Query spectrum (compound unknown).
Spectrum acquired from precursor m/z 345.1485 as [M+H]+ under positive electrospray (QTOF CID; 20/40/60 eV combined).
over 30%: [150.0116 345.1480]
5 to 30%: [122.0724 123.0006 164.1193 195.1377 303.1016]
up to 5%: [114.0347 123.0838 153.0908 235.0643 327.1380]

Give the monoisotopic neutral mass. 344.1404
Deduce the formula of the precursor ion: C18H22ClN4O+
Which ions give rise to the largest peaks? 303.1016 C15H16ClN4O+, 150.0116 C8H5ClN+, 123.0006 C7H4Cl+
Peak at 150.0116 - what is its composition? C8H5ClN+
Detected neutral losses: C3H6 (propene) to 303.1016
Composition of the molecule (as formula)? C18H21ClN4O
Determine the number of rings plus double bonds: 10
What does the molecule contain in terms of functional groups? secondary amine, nitrile, benzene ring, pyrazole, aryl chloride
Best-matching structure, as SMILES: CC(C)n1cc(C2OCCC2NCc2ccc(C#N)cc2Cl)cn1
Proper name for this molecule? 3-chloro-4-({[(2R,3S)-2-[1-(propan-2-yl)-1H-pyrazol-4-yl]oxolan-3-yl]amino}methyl)benzonitrile
